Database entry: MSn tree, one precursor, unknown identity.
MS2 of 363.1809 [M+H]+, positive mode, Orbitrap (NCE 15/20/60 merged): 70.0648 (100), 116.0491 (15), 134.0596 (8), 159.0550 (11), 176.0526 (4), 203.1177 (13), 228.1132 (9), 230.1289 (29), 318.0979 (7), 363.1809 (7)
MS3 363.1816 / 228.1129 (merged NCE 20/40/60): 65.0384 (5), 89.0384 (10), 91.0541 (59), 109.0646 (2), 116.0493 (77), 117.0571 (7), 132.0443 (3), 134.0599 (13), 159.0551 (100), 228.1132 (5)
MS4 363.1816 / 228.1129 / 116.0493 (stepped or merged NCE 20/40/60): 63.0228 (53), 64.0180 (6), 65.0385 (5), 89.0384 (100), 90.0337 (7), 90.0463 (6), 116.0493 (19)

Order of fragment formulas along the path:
C21H23N4O2+, minus C8H9NO gives C13H14N3O+, minus C5H8N2O gives C8H6N+
Formula: C21H22N4O2
Smiles: Cc1ccc(NC(=O)N2CCCC2c2nc(-c3ccccc3C)no2)cc1
Name: N-(4-methylphenyl)-2-[3-(2-methylphenyl)-1,2,4-oxadiazol-5-yl]pyrrolidine-1-carboxamide
